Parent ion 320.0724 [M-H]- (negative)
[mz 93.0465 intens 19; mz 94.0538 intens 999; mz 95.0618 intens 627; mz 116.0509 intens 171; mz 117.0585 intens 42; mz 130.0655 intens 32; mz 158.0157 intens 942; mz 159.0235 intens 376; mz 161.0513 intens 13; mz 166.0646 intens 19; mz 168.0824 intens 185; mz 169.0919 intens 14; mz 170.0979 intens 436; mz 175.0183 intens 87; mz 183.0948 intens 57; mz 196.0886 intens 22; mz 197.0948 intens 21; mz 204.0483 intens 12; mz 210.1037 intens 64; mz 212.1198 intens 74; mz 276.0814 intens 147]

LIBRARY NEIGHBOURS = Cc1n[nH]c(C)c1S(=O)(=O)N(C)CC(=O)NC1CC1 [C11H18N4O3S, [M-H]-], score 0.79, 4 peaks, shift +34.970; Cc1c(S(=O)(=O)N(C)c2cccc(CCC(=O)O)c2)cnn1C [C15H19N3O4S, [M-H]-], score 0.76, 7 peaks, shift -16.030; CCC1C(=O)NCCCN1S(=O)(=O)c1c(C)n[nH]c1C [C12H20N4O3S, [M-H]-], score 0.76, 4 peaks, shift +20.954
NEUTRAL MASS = 321.0783
FORMULA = C14H15N3O4S
FRAGMENTS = 159.0235 C5H7N2O2S-; 158.0157 C5H6N2O2S-; 116.0509 C8H6N-; 95.0618 C5H7N2-; 94.0538 C5H6N2-
SMILES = S(=O)(=O)(c1cnn(C)c1C)N1CCc2cccc(C(=O)O)c21
NAME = 1-[(1,5-dimethyl-1H-pyrazol-4-yl)sulfonyl]-2,3-dihydro-1H-indole-7-carboxylic acid
INSTRUMENT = Bruker timsTOF Pro 2
COLLISION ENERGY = 40 eV
CCS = 175.8
